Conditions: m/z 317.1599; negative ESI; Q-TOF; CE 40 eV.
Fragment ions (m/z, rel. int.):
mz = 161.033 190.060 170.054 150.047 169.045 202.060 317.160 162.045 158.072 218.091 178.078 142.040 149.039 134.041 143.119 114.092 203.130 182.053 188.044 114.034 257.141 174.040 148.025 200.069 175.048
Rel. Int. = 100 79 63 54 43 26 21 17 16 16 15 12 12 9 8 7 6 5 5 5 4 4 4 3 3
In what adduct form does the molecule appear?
[M-H]-
Molecule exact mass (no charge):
318.1667
Parent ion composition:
C14H20F3N4O-
Assign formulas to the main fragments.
202.060 C8H7F3N3-; 190.060 C7H7F3N3-; 170.054 C7H6F2N3-; 161.033 C6H4F3N2-; 150.047 C7H5FN3-
Assignment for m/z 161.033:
C6H4F3N2-
Which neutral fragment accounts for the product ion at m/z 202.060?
C6H13NO
Determine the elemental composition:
C14H21F3N4O
IHD?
5
What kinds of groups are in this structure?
amide, tertiary amine, pyrazole, trifluoromethyl
Suggested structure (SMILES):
CC(C)(C)NC(=O)CCN1CCc2[nH]nc(C(F)(F)F)c2C1
